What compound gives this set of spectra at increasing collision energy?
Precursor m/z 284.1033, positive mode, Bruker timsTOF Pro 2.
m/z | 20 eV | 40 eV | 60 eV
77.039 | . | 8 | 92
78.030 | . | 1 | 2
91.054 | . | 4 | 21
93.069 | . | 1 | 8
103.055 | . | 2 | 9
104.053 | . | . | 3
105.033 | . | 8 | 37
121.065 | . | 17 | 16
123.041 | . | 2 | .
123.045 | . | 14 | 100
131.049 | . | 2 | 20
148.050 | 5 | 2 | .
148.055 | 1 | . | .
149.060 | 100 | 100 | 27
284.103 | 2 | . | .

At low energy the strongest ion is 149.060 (C9H9O2+), but at high energy 123.045 (C7H7O2+) outgrows it.
Q: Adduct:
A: [M+H]+
Q: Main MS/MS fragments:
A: 149.060 C9H9O2+, 131.049 C9H7O+, 123.045 C7H7O2+, 121.065 C8H9O+, 105.033 C7H5O+, 91.054 C7H7+, 77.039 C6H5+
Q: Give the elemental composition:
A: C15H13N3O3
Q: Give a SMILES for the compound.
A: O=c1n(Cc2ccc3c(c2)OCCO3)nc2ccccn12
